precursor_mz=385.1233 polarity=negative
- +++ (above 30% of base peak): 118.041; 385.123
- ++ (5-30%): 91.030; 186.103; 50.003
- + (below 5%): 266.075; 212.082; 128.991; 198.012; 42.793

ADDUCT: [M-H]-
NEUTRAL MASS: 386.1310
CANDIDATE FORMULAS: C28H18O2 (-0.3 ppm), C19H20FN4O2P (-0.6 ppm), C20H20ClFN4O (-1.0 ppm), C10H20F6N6OS (-4.6 ppm); 67 CHNOPSFCl formulas within 5 ppm
FORMULA: C20H20ClFN4O
SMILES: CC(NC(=O)C1CCN(c2ccc(C#N)cn2)CC1)c1ccc(Cl)c(F)c1
INSTRUMENT: Orbitrap ID-X
COLLISION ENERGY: NCE 20/30/60 merged
